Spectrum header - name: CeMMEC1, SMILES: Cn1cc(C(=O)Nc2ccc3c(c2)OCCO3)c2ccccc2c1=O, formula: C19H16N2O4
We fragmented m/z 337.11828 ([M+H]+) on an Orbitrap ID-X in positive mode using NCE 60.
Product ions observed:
strong (>30%): 186.05525 [C11H8NO2+]
medium (5-30%): 89.03845 [C7H5+] 131.04915 158.06017 [C10H8NO+] 160.07581 [C10H10NO+]
